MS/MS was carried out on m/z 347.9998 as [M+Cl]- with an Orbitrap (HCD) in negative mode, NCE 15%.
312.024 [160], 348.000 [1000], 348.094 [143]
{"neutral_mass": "313.0314", "formula": "C13H16BrNO3", "smiles": "O=C(NCC1(O)CCOCC1)c1cccc(Br)c1"}
